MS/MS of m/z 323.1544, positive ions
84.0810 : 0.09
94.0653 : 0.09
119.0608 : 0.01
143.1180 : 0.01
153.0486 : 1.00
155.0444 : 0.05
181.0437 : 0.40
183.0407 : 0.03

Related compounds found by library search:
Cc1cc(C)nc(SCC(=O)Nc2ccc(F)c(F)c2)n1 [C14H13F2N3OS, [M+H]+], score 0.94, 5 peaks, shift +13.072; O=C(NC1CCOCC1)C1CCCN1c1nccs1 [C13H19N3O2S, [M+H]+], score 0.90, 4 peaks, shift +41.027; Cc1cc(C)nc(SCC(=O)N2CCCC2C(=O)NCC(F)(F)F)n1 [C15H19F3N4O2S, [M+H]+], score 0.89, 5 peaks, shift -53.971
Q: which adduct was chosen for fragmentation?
[M+H]+
Neutral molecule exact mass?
322.1463
Formula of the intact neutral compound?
C15H22N4O2S
Do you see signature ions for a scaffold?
84.0810 = tetrahydropyridinium (piperidine type)
In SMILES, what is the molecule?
O=C(CSc1nc(C)cc(C)n1)N1CCCCC1C(=O)NC
Which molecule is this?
1-{2-[(4,6-dimethylpyrimidin-2-yl)sulfanyl]acetyl}-N-methylpiperidine-2-carboxamide
Instrument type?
Bruker timsTOF Pro 2
Energy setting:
40 eV
Collision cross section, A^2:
173.7
